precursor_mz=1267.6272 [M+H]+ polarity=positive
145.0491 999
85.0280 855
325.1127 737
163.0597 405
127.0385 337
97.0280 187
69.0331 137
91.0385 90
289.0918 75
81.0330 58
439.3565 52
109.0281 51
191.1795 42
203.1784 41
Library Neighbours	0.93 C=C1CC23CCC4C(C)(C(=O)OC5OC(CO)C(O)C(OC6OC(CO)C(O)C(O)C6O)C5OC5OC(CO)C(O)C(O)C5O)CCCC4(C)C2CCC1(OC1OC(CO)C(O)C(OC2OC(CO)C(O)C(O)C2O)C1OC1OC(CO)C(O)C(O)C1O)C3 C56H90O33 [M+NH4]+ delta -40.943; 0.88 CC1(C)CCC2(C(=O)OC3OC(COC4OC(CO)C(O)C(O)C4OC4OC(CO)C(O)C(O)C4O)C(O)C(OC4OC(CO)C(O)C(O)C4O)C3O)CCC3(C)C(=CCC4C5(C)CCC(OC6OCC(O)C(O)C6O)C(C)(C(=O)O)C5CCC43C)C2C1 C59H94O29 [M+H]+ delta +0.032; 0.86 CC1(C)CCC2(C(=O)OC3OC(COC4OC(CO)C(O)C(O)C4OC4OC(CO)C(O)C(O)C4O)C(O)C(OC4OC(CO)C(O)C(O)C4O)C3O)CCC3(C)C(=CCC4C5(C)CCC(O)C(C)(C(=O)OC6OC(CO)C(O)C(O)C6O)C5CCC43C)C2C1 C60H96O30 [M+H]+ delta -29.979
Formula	C60H98O28
Fragments	325.1127 C12H21O10+; 163.0597 C6H11O5+; 145.0491 C6H9O4+; 127.0385 C6H7O3+; 97.0280 C5H5O2+; 91.0385 C3H7O3+; 85.0280 C4H5O2+; 69.0331 C4H5O+
Class	Prenol lipids
Name	Congmunoside X
Smiles	OCC1OC(OC2C(OC3CCC4(C)C(CCC5(C)C4CC=C4C6CC(C)(C)CCC6(C(=O)OC6OC(CO)C(O)C(O)C6O)CCC45C)C3(C)C)OC(CO)C(O)C2OC2OC(CO)C(O)C(OC3OC(CO)C(O)C(O)C3O)C2O)C(O)C(O)C1O
Instrument	Orbitrap ID-X
Collision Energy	NCE 20/30/60 merged
